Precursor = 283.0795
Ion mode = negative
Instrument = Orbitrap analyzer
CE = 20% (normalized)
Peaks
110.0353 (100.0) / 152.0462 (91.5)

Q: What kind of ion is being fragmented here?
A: [M-H]-
Q: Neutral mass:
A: 284.0869
Q: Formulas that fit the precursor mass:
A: C9H12N6O5 (-0.5 ppm), C12H17ClN4S (+1.9 ppm), C15H10F2N4 (-2.0 ppm), C9H18ClFN4OS (-2.2 ppm), C8H16N2O9 (+4.2 ppm); 18 CHNOPSFCl formulas within 5 ppm
Q: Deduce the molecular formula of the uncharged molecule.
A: C9H12N6O5
Q: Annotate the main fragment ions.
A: 152.0462 C6H6N3O2-; 110.0353 C4H4N3O-
Q: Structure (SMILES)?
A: [N-]=[N+]=NC1(CO)OC(n2ccc(N)nc2=O)C(O)C1O
Q: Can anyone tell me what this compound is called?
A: 4'-Azidocytidine
